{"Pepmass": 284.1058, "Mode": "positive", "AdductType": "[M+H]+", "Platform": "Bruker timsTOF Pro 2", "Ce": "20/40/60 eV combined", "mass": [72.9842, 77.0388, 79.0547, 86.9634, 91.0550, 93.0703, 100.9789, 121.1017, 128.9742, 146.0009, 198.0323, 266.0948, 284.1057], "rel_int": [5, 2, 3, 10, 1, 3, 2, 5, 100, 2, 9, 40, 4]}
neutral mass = 283.0975
neutral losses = H2O (water) to 266.0948
formula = C14H18ClNO3
rdbe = 6
smiles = Clc1occc1C(=O)N1CCCC1C1CCCC1O
